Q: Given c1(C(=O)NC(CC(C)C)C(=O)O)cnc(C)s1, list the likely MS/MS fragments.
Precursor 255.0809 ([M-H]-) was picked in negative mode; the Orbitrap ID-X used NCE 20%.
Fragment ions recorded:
**Short (below 5%)** 112.0767 [C6H10NO-]
**Medium (5-30%)** 211.0911 [C10H15N2OS-], 170.0645, 156.0666 [C7H10NO3-], 56.9802
**Tall (above 30% of base peak)** 255.0812 [C11H15N2O3S-], 98.0069 [C4H4NS-]
